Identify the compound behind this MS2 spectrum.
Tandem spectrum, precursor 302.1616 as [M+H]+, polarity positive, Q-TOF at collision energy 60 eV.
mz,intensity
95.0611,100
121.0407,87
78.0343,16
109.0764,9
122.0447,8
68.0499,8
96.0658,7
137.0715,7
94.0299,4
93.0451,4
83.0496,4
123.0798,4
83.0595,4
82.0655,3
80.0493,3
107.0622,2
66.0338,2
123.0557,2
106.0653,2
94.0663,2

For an [M+H]+ ion, the uncharged species has mass 302.1616 - 1.0073 = 301.1543 Da.
Only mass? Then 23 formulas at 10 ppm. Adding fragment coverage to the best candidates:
C15H19N5O2 +1.5 ppm, 98%
C12H20FN5O3 -2.3 ppm, 98%
C10H20ClN9 +4.3 ppm, 98%
C12H23N5O2S -9.7 ppm, 98%
Fragment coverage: C15H19N5O2 equals C10H20ClN9. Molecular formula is C15H19N5O2 (+1.5 ppm, RDBE 9).
With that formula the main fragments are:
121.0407 C6H5N2O+, loss of C9H15N3O
109.0764 C6H9N2+, loss of C9H11N3O2
95.0611 C5H7N2+, loss of C10H13N3O2
78.0343 C5H4N+, loss of C10H16N4O2
68.0499 C4H6N+, loss of C11H14N4O2
Explained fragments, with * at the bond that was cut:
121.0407 *C(=O)Nc1cccnc1
95.0611 *Nc1cccnc1
78.0343 *c1cccnc1
Formula C15H19N5O2 - structure Cn1cc(C2OCCCC2NC(=O)Nc2cccnc2)cn1.
